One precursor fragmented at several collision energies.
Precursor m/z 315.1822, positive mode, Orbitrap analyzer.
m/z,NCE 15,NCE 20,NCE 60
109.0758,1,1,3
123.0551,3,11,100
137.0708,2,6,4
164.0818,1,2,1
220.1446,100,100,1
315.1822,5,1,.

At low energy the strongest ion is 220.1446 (C12H18N3O+), but at high energy 123.0551 (C6H7N2O+) outgrows it.
Precursor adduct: [M+H]+. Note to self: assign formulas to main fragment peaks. 220.1446 C12H18N3O+; 123.0551 C6H7N2O+. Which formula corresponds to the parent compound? C17H22N4O2. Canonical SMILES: Cc1cc(C(=O)N2CCCC(COc3ccncc3)C2)n(C)n1.
